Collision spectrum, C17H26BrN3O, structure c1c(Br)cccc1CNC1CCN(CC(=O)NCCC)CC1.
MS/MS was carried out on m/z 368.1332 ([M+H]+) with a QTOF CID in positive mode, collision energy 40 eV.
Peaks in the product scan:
Mz = 72.0818 ab = 12
Mz = 84.0815 ab = 9
Mz = 96.0816 ab = 100
Mz = 124.0762 ab = 15
Mz = 129.1030 ab = 25
Mz = 168.9643 ab = 7
Mz = 183.1499 ab = 22
Mz = 238.0226 ab = 9
CCS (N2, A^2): 182.9
